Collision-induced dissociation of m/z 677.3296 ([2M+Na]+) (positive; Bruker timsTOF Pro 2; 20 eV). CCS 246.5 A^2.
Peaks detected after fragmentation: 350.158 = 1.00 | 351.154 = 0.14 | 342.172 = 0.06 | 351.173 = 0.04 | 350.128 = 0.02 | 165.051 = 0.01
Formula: C17H21N5O2
